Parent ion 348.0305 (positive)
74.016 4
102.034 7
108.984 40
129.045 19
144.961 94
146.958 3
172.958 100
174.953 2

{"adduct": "[M+H]+", "neutral_mass": "347.0228", "formula": "C16H11Cl2N3O2", "fragments": "172.958 C7H3Cl2O+, 144.961 C6H3Cl2+, 129.045 C8H5N2+, 108.984 C6H2Cl+, 74.016 C6H2+", "smiles": "Nc1nc(COC(=O)c2c(Cl)cccc2Cl)nc2ccccc12", "instrument": "Bruker timsTOF Pro 2", "collision_energy": "60 eV", "ccs": "174.0"}
